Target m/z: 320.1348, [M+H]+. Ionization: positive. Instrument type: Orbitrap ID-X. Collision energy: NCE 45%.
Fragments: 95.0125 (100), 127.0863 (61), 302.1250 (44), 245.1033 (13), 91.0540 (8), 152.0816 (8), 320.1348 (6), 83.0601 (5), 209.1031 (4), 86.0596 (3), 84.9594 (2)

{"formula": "C14H17N5O4", "groups": "amide; methoxy; morpholine; furan", "smiles": "COc1nc(CNC(=O)c2ccoc2)nc(N2CCOCC2)n1"}
